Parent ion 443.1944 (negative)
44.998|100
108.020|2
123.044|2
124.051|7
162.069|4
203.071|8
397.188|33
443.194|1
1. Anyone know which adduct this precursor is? [M+HCOO]-
2. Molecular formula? C21H26N4O4
3. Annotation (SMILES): O(CC(=O)N1CCC(n2cc(NC(C)=O)cn2)C1)c1cccc2c1OC(C)(C)C2
4. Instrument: Orbitrap ID-X
5. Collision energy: NCE 15/20/60 merged
